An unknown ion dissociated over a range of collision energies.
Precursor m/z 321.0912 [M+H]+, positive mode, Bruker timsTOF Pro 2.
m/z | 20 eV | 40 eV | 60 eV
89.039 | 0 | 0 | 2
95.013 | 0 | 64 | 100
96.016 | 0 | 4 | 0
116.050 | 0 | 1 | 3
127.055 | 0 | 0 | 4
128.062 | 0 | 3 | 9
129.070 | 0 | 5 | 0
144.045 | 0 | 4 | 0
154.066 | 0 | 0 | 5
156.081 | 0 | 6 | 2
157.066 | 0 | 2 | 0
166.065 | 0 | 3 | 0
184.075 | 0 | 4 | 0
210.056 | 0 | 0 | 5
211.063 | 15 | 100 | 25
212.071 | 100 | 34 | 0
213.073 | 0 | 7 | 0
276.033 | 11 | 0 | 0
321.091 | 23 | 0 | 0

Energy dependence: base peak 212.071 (C13H10NO2+) at low CE -> 95.013 (C5H3O2+) at high CE.
Fragments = 276.033 C13H10NO4S+; 212.071 C13H10NO2+; 211.063 C13H9NO2+; 95.013 C5H3O2+
Formula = C15H16N2O4S
Smiles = CCNS(=O)(=O)c1ccc2c(c1)N(C(=O)c1ccco1)CC2
